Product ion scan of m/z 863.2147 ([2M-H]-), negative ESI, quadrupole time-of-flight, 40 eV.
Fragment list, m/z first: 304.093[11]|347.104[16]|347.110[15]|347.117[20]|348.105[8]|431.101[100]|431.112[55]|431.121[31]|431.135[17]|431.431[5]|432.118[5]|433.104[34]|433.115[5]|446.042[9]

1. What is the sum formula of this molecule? C22H19F3N2O2S
2. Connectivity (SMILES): O=C(NC(Cc1ccccc1)C(=O)NCc1cccc(C(F)(F)F)c1)c1cccs1
3. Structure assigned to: 3-phenyl-2-[(thiophen-2-yl)formamido]-N-{[3-(trifluoromethyl)phenyl]methyl}propanamide
